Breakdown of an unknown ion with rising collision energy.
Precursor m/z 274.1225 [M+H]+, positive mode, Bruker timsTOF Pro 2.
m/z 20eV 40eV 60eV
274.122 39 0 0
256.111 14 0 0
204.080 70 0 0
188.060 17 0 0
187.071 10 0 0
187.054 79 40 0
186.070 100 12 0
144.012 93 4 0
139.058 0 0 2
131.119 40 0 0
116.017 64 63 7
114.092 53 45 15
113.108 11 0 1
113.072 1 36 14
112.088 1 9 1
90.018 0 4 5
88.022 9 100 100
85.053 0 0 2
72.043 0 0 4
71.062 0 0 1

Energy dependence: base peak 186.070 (C7H12N3OS+) at low CE -> 88.022 (C3H6NS+) at high CE.
Q: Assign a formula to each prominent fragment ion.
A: 256.111 C11H18N3O2S+; 204.080 C7H14N3O2S+; 187.054 C7H11N2O2S+; 186.070 C7H12N3OS+; 144.012 C5H6NO2S+; 131.119 C6H15N2O+; 116.017 C4H6NOS+; 114.092 C6H12NO+
Q: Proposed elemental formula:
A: C11H19N3O3S
Q: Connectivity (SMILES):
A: CC(C)C(=O)NCCNC(=O)CN1CSCC1=O
